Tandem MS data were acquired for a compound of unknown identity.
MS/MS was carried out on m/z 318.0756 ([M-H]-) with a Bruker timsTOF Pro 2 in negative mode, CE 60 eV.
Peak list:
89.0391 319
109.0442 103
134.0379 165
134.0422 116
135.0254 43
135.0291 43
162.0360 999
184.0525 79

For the [M-H]- case the neutral comes to 318.0756 + 1.0073 = 319.0829 Da.
Mass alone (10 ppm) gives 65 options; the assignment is C14H13F4NO3, error -0.9 ppm, RDBE 7.
Taking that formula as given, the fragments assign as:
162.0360 C9H5FNO-, loss of C5H7F3O2
135.0254 C8H4FO-, loss of C6H8F3NO2
134.0422 C5H6F2NO-, loss of C9H6F2O2
109.0442 C7H6F-, loss of C7H6F3NO3
89.0391 C7H5-, loss of C7H7F4NO3
Substructures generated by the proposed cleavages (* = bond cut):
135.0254 *C(=O)c1cccc(F)c1C
109.0442 *c1cccc(F)c1C
89.0391 *c1cccc(*)c1C
Best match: 1-(3-fluoro-2-methylbenzoyl)-3-(trifluoromethyl)pyrrolidine-3-carboxylic acid (C14H13F4NO3), SMILES Cc1c(F)cccc1C(=O)N1CCC(C(=O)O)(C(F)(F)F)C1
